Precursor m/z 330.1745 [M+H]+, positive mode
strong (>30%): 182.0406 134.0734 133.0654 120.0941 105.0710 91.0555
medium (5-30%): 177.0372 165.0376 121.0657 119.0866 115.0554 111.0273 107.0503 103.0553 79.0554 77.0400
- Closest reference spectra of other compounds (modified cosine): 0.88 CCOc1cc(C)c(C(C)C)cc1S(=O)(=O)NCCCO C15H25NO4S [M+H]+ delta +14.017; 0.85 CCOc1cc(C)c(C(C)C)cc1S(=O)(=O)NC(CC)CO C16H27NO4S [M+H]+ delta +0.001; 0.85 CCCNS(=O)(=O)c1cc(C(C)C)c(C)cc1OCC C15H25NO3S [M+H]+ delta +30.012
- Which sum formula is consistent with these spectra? C16H27NO4S
- Write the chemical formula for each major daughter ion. 182.0406 C9H10O2S+; 177.0372 C10H9OS+; 165.0376 C9H9OS+; 120.0941 C9H12+; 119.0866 C9H11+; 91.0555 C7H7+; 77.0400 C6H5+
- SMILES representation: CCCOc1cc(C)c(C(C)C)cc1S(=O)(=O)NCCCO
- Molecule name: N-(3-hydroxypropyl)-4-methyl-5-(propan-2-yl)-2-propoxybenzene-1-sulfonamide
- Which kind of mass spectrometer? Bruker timsTOF Pro 2
- Which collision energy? 60 eV
- Collision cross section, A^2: 181.2
